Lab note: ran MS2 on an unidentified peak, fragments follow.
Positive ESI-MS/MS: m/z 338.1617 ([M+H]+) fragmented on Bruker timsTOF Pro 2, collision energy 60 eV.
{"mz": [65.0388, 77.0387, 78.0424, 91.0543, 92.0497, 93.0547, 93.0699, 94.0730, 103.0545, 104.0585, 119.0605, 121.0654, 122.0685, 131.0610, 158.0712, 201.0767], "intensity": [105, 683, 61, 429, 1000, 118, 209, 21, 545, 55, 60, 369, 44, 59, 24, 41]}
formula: C18H19N5O2
smiles: CC(NC(=O)Nc1cnn(Cc2ccccn2)c1)c1cccc(O)c1
